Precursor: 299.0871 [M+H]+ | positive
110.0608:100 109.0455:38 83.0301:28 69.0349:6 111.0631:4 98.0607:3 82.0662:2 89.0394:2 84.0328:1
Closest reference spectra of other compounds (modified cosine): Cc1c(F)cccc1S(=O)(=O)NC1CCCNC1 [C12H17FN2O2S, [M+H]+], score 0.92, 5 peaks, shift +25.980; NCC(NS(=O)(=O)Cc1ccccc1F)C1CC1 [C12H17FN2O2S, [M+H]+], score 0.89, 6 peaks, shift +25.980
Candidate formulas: C10H16F2N2O4S (-0.2 ppm), C13H15FN2O3S (+3.6 ppm), C9H15FN2O8 (-4.8 ppm); 55 CHNOPSFCl formulas within 10 ppm
Provide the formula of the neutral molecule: C13H15FN2O3S
Which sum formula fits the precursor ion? C13H16FN2O3S+
Q: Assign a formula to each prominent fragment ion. 109.0455 C7H6F+
Which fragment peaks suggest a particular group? 109.0455 = fluorobenzyl
What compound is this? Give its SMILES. Cc1cc(S(=O)(=O)NCc2nc(C)c(C)o2)ccc1F
Instrument: Bruker timsTOF Pro 2
CE: 60 eV
